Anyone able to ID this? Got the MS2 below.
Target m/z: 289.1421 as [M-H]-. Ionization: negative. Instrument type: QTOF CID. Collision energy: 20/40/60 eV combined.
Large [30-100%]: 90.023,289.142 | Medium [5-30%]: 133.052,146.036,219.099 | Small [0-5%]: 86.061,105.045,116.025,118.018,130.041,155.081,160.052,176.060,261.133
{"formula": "C13H18N6O2", "groups": "amide; pyridine", "smiles": "N(CCNC(=O)c1cnc2c(c1)nnn2C)C(=O)C(C)C"}
